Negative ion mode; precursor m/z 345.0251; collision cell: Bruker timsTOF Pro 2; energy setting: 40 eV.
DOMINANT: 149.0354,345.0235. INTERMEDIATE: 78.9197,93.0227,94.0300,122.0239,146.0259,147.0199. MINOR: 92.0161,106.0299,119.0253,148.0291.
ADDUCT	[M-H]-
FORMULA	C16H15BrN2O2
FRAGMENTS	149.0354 C7H5N2O2-; 147.0199 C7H3N2O2-; 78.9197 Br-
DIAGNOSTIC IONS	78.9197 = bromide
SMILES	O=C(c1cncc(O)c1)N1CC(Cc2ccc(Br)cc2)C1
